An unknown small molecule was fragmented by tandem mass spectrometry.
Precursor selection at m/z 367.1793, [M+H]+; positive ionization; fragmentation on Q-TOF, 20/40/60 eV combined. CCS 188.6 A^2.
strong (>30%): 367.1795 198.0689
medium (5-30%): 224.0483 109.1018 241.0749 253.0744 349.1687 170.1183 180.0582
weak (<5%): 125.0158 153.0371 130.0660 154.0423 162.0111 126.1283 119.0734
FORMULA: C19H27ClN2O3
SMILES: CC1(C)CC(CNC(=O)N2CCOC(c3cccc(Cl)c3)C2)CCO1
